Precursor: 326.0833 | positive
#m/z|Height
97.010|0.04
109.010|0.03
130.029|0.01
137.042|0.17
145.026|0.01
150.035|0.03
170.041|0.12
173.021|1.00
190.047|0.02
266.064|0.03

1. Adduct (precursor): [M+H]+
2. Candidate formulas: C8H16ClF4N5S (+2.8 ppm), C12H20ClNO5S (+2.9 ppm), C10H13F6NO4 (+3.5 ppm), C16H14F3NOS (+3.7 ppm); 36 CHNOPSFCl formulas within 5 ppm
3. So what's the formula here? C16H14F3NOS
4. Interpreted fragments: 173.021 C8H4F3O+; 170.041 C8H6F2NO+; 137.042 C8H9S+
5. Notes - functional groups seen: amide, benzene ring, thiophene, trifluoromethyl
6. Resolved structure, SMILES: O=C(NCC1(c2cccs2)CC1)c1ccccc1C(F)(F)F
7. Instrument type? Orbitrap ID-X
8. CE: 30% (normalized)
